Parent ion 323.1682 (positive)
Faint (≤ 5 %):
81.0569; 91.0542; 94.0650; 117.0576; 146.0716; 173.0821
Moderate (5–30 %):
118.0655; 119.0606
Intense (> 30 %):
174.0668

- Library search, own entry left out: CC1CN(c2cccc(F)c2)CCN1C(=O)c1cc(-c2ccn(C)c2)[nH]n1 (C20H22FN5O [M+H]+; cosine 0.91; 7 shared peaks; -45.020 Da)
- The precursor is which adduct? [M+H]+
- Computed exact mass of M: 322.1605
- Possible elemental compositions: C11H26N6OS2 (-0.1 ppm), C16H20F2N4O (+1.3 ppm), C14H25F2N2O2P (-3.9 ppm), C13H27ClN4OS (+4.7 ppm), C13H24F2N4OS (-9.2 ppm); 31 CHNOPSFCl formulas within 10 ppm
- Formula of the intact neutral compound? C16H20F2N4O
- Substructures: amide; pyrazole
- In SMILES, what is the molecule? Cn1ccc(-c2cc(C(=O)NC3CCC(C(F)F)CC3)n[nH]2)c1
- Instrument: Bruker timsTOF Pro 2
- CE: 40 eV
- Collision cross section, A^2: 182.4
